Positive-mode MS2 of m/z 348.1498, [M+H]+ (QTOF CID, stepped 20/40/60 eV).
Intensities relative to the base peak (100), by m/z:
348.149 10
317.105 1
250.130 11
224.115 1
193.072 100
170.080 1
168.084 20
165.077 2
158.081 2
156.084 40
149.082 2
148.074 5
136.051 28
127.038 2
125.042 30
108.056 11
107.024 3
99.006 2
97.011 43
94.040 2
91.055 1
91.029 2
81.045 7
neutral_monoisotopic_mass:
347.1416
State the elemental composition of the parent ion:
C16H22N5O2S+
Formula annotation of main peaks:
250.130 C11H16N5O2+, 193.072 C8H9N4O2+, 168.084 C9H14NS+, 156.084 C8H14NS+, 125.042 C7H9S+, 97.011 C5H5S+
What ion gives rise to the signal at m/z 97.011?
C5H5S+
Going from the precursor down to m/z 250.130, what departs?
C5H6S
Elemental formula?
C16H21N5O2S
What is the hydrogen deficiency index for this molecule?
9
What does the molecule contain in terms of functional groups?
tertiary amine; thiophene; imidazole; pyrimidine
Predicted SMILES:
CC(Cc1ccsc1)N(C)Cc1nc2c(=O)n(C)c(=O)n(C)c2[nH]1
